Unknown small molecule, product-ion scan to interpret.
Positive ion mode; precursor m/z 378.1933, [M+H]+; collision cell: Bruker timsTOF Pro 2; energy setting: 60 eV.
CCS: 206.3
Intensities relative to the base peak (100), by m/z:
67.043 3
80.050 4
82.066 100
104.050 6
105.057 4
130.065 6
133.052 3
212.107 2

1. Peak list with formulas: 105.057 C7H7N+, 104.050 C7H6N+, 82.066 C5H8N+
2. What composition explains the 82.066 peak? C5H8N+
3. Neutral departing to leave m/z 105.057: C14H17N4O2
4. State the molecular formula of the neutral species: C21H23N5O2
5. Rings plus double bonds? 13
6. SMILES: Cc1cccc(Oc2ccc(NC(=O)CN3CCC(n4cncn4)C3)cc2)c1
